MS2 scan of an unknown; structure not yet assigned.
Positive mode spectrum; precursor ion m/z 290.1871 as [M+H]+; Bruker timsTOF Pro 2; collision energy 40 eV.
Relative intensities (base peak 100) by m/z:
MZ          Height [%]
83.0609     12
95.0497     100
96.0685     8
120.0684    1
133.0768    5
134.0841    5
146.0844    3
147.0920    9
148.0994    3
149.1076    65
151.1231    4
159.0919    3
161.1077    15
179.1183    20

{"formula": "C16H23N3O2", "smiles": "c1(C(NCc2ccc(C)o2)C2CCOCC2)nccn1C"}
